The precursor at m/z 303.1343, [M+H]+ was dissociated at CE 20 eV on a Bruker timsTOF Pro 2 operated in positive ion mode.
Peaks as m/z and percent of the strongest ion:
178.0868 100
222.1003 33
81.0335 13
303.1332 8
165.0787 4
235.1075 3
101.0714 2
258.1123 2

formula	C16H18N2O4
smiles	COc1ccc2c(c1)N(CC(=O)NCc1ccco1)CCO2
name	N-[(furan-2-yl)methyl]-2-(6-methoxy-3,4-dihydro-2H-1,4-benzoxazin-4-yl)acetamide
